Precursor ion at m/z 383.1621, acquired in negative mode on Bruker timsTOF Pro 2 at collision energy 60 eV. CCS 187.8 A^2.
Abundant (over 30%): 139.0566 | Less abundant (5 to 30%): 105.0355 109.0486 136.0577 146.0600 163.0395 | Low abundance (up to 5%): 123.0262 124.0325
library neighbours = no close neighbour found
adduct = [M+HCOO]-
formula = C17H23FN2O4
rdbe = 7
groups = amide; lactam; alcohol; methoxy; benzene ring; aryl fluoride
smiles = COCc1cc(CNC(=O)CN2CCCCC(O)C2=O)ccc1F
